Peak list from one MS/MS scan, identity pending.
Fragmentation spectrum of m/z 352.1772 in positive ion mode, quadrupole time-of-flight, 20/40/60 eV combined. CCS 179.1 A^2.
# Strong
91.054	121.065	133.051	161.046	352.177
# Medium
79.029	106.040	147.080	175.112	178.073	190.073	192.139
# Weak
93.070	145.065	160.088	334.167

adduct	[M+H]+
precursor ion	C19H22N5O2+
formula	C19H21N5O2
smiles	COc1ccccc1CC1CCCN1C(=O)Cc1nc2ncccn2n1
name	1-{2-[(2-methoxyphenyl)methyl]pyrrolidin-1-yl}-2-{[1,2,4]triazolo[1,5-a]pyrimidin-2-yl}ethan-1-one
